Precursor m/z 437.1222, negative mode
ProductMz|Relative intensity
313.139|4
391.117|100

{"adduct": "[M+HCOO]-", "formula": "C14H19F3N6O2S", "fragments": "391.117 C14H18F3N6O2S-, 313.139 C13H16F3N6-", "smiles": "Cc1c(NCC2CCCN2S(C)(=O)=O)nn2c(C(F)(F)F)nnc2c1C", "instrument": "Orbitrap ID-X", "collision_energy": "15% (normalized)"}
